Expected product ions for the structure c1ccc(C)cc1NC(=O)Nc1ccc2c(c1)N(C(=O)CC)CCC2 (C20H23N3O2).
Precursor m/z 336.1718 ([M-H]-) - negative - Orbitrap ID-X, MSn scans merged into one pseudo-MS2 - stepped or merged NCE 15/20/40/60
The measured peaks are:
106.0661:13[C7H8N-] 119.0615:17[C7H7N2-] 143.0614:7[C9H7N2-] 145.0771:5[C9H9N2-] 146.0486:3[C8H6N2O-] 147.0928:100[C9H11N2-] 175.0876:2[C10H11N2O-] 203.1185:41[C12H15N2O-]
